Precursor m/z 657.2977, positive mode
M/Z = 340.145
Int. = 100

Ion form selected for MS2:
[2M+Na]+
Formula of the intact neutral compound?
C17H20FN3O2
Precursor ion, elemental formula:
C34H40F2N6NaO4+
Which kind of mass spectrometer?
Bruker timsTOF Pro 2
Which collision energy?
40 eV
CCS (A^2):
239.7
